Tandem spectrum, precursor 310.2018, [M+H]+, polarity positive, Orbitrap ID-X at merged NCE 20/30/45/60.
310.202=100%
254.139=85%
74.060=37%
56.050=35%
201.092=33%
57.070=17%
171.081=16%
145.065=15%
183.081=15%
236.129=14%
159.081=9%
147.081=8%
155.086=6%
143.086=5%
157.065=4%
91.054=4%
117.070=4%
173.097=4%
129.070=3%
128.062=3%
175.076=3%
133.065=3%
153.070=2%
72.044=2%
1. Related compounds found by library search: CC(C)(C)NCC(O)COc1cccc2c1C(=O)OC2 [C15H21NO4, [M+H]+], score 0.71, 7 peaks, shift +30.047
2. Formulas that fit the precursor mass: C10H27N7O2S (-0.6 ppm), C17H27NO4 (+1.7 ppm), C15H32FNS2 (-4.8 ppm); 7 CHNOPSFCl formulas within 5 ppm
3. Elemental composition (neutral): C17H27NO4
4. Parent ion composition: C17H28NO4+
5. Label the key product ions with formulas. 254.139 C13H20NO4+, 201.092 C13H13O2+, 74.060 C3H8NO+, 57.070 C4H9+, 56.050 C3H6N+
6. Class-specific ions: 57.070 = butyl cation
7. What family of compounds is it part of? Benzenoids / Tetralins
8. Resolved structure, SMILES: C1(O)Cc2c(cccc2OCC(O)CNC(C)(C)C)CC1O
9. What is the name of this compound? nadolol
